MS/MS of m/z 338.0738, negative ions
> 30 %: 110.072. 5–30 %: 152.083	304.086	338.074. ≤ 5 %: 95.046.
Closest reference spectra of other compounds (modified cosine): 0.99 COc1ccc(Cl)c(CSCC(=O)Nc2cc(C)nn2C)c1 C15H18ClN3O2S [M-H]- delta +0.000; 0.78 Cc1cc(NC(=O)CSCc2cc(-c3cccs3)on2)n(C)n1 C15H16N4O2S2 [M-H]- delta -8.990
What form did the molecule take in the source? [M-H]-
Exact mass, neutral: 339.0808
Which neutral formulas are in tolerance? C8H17F4N5OS2 (0.0 ppm), C15H18ClN3O2S (+0.7 ppm), C10H18ClF4N3OS (+4.6 ppm), C12H19Cl2F4NO (+9.1 ppm); 91 CHNOPSFCl formulas within 10 ppm
Identify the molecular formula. C15H18ClN3O2S
Anyone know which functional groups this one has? amide; methoxy; thioether; benzene ring; pyrazole; aryl chloride
Predicted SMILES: COc1ccc(CSCC(=O)Nc2cc(C)nn2C)cc1Cl
Instrument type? Bruker timsTOF Pro 2
CE: 20 eV
Collision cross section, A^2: 193.2
